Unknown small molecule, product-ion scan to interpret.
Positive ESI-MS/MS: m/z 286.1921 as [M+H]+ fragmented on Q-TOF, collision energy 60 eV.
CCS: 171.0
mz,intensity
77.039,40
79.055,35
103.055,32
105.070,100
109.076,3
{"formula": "C17H23N3O", "smiles": "CNC(=O)CCc1c(C)nn(Cc2ccc(C)cc2)c1C", "name": "3-{3,5-dimethyl-1-[(4-methylphenyl)methyl]-1H-pyrazol-4-yl}-N-methylpropanamide"}
